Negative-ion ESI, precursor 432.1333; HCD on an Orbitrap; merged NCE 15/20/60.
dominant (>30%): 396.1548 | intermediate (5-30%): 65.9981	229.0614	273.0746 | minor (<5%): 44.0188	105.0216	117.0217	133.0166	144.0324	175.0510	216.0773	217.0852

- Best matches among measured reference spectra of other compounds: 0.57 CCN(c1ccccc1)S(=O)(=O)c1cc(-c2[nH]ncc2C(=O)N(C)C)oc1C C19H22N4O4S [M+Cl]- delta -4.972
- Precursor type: [M+Cl]-
- Chemical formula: C21H23N3O5
- Peak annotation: 396.1548 C21H22N3O5-; 229.0614 C12H9N2O3-; 65.9981 C3NO-
- What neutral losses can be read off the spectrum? ClH (hydrogen chloride) to 396.1548
- Annotated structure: CCC(Nc1c(Nc2cccc(C(=O)N(C)C)c2O)c(=O)c1=O)c1ccc(C)o1
- What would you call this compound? Navarixin
